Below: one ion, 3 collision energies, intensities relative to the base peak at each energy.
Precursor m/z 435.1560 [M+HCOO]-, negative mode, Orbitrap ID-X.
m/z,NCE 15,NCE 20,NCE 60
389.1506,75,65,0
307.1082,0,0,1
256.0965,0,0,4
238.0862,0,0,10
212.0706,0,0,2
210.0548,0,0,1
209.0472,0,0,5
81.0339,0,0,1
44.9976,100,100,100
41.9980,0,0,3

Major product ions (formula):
389.1506 C23H21N2O4-, 238.0862 C15H12NO2-
Molecular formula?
C23H22N2O4
Which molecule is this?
10-ETHYL-N-[1-(2-FURYL)-2-PROPANYL]-11-OXO-10,11-DIHYDRODIBENZO[B,F][1,4]OXAZEPINE-8-CARBOXAMIDE
Inferred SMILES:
CCN1C(=O)c2ccccc2Oc2ccc(C(=O)NC(C)Cc3ccco3)cc21
